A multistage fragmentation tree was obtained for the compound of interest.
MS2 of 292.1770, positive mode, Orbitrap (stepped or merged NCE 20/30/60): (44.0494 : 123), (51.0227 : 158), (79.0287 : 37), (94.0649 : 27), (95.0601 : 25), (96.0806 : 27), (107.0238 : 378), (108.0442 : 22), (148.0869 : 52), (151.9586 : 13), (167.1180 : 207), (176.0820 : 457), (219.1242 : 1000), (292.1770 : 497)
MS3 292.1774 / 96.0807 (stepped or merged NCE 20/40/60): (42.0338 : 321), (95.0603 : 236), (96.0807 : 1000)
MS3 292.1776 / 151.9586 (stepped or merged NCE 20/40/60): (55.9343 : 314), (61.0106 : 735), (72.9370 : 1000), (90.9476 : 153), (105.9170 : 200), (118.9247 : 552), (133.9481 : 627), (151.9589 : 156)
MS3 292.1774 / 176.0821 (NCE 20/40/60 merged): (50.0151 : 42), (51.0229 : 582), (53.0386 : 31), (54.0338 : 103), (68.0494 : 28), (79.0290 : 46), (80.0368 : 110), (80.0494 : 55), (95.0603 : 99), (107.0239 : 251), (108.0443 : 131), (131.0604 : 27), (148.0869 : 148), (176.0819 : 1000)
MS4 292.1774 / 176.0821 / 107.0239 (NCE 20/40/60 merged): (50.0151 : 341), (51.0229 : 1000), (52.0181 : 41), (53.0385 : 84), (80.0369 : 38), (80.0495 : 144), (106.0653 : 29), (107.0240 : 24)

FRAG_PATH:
C14H22N5O2+, minus C8H12N4O2 gives C6H10N+
C14H22N5O2+, minus C5H12N2O gives C9H10N3O+, minus C4H7N gives C5H3N2O+
adduct	[M+H]+
formula	C14H21N5O2
smiles	c1cc(C(=O)NC2CCN(CC(=O)N(C)C)CC2)cnn1
